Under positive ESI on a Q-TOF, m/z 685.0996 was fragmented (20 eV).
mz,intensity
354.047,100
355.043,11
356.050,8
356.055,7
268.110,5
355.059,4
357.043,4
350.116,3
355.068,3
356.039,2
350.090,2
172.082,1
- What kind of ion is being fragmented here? [2M+Na]+
- What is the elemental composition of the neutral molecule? C13H17NO5S2
